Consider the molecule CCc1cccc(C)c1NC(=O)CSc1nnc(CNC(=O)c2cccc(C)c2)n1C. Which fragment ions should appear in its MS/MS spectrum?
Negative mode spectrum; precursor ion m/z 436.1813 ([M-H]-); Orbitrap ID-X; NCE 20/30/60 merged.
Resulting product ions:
41.998(8) CNO-
55.030(5)
57.975(7) CNS-
114.012(36) C3H4N3S-
134.060(79)
141.023(9) C4H5N4S-
173.071(2)
206.064(12) C11H12NOS-
229.109(2) C12H13N4O-
233.075(8)
260.073(2)
261.081(100) C12H13N4OS-
275.096(14) C13H15N4OS-
436.181(31) C23H26N5O2S-
